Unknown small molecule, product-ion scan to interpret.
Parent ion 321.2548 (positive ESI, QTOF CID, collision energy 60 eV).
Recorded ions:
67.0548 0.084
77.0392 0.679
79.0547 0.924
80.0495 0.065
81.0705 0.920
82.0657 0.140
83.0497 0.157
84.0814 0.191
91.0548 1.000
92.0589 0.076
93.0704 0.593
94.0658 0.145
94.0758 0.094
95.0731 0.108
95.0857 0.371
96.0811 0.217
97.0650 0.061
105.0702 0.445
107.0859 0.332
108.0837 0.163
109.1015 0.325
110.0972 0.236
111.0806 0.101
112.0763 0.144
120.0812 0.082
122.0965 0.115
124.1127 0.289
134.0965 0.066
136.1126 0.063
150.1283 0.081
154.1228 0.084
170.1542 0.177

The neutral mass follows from [M+H]+ as 321.2548 - 1.0073 = 320.2475 Da.
We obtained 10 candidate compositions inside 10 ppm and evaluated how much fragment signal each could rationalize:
C19H32N2O2 +3.6 ppm, 97%
C12H29FN8O +8.4 ppm, 42%
C24H32 -9.0 ppm, 67%
m/z 124.1127: C8H14N+ (C19H32N2O2); unassigned (C24H32).
C19H32N2O2 accounts for the largest share of fragment intensity and is selected (+3.6 ppm, RDBE 5).
Explained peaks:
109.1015 C8H13+, loss of C11H20N2O2
107.0859 C8H11+, loss of C11H22N2O2
105.0702 C8H9+, loss of C11H24N2O2
95.0857 C7H11+, loss of C12H22N2O2
93.0704 C7H9+, loss of C12H24N2O2
91.0548 C7H7+, loss of C12H26N2O2
81.0705 C6H9+, loss of C13H24N2O2
79.0547 C6H7+, loss of C13H26N2O2
77.0392 C6H5+, loss of C13H28N2O2
The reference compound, O=C(NCC1(C2CC2)CCC1)N1CCC(C2CCOCC2)CC1, has the formula C19H32N2O2.
